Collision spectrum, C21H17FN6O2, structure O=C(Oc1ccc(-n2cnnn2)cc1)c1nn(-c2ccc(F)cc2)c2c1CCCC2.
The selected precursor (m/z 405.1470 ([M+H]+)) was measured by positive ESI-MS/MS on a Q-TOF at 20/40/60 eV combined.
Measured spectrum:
95.0292	53
122.0404	57
148.0561	36
173.0518	55
243.0934	999
